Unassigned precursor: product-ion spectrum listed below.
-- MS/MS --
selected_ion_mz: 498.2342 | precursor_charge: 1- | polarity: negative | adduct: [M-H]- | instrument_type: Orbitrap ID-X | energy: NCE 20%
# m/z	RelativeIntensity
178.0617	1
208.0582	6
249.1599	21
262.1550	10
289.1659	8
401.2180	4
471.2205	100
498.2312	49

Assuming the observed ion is [M-H]-, M is 498.2342 + 1.0073 = 499.2415 Da.
Only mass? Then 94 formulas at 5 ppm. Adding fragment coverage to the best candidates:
C15H34ClF4N9O3 +1.1 ppm, 94%
C14H34F4N9O4P +1.5 ppm, 100%
C23H32F3N5O4 +1.7 ppm, 100%
Rather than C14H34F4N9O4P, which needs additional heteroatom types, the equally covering C23H32F3N5O4 is selected (+1.7 ppm, RDBE 9).
Assign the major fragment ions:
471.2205 C22H30F3N4O4-, loss of hydrogen cyanide (CHN)
401.2180 C19H28F3N4O2-, loss of C4H3NO2
289.1659 C15H21N4O2-, loss of C8H10F3NO2
262.1550 C14H20N3O2-, loss of C9H11F3N2O2
249.1599 C14H21N2O2-, loss of C9H10F3N3O2
Our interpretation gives Nirmatrelvir (C23H32F3N5O4): CC(C)(C)C(NC(=O)C(F)(F)F)C(=O)N1CC2C(C1C(=O)NC(C#N)CC1CCNC1=O)C2(C)C
